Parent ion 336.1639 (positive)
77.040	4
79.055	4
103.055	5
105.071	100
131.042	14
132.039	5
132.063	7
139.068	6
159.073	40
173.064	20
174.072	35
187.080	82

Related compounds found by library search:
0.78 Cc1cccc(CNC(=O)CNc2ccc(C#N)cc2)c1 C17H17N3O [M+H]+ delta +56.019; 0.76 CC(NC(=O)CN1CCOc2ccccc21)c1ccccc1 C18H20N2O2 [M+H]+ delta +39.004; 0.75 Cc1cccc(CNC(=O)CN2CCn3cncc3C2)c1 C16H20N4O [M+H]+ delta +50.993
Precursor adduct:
[M+H]+
Which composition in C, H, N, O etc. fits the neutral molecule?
C16H19F2N5O
Calculated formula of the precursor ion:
C16H20F2N5O+
Identify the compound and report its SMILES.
Cc1cccc(CNC(=O)CN2CCn3c(nnc3C(F)F)C2)c1
Instrument:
Bruker timsTOF Pro 2
CE:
40 eV
Collision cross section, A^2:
169.3
